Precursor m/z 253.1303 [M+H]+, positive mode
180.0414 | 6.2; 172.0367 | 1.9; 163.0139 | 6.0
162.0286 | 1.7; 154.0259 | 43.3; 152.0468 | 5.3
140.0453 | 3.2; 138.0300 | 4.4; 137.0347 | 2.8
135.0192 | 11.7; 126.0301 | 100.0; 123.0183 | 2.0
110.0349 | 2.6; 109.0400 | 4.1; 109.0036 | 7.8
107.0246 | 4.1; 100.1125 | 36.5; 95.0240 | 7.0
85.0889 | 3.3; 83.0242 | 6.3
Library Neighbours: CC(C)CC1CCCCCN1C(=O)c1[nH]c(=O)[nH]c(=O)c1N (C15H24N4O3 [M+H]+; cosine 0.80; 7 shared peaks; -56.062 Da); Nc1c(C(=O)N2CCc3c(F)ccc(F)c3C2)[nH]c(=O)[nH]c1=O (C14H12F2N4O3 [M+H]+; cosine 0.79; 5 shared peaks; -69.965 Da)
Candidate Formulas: C11H16N4O3 (+3.1 ppm), C9H21N2O4P (-3.5 ppm), C6H17ClN8O (+6.5 ppm), C11H16F4N2 (-7.7 ppm); 10 CHNOPSFCl formulas within 10 ppm
Formula: C11H16N4O3
Fragments: 154.0259 C5H4N3O3+; 126.0301 C4H4N3O2+; 100.1125 C6H14N+
Smiles: CN(C(=O)c1[nH]c(=O)[nH]c(=O)c1N)C1CC1(C)C
Instrument: Bruker timsTOF Pro 2
Collision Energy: 40 eV
